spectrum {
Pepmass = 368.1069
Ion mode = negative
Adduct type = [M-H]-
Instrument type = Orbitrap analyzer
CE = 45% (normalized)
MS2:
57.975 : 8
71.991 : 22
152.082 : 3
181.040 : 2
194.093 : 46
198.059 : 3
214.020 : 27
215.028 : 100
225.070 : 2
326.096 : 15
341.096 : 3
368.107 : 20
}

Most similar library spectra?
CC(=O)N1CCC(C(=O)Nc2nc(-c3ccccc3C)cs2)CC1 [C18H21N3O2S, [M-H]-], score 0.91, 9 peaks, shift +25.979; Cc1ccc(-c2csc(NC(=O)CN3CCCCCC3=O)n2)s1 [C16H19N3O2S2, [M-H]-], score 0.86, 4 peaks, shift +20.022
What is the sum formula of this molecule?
C19H19N3O3S
Which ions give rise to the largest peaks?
341.096 C18H17N2O3S-, 326.096 C17H16N3O2S-, 215.028 C11H7N2OS-, 214.020 C11H6N2OS-
Which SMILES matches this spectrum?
CC(=O)N1CCC(C(=O)Nc2nc(-c3cc4ccccc4o3)cs2)CC1
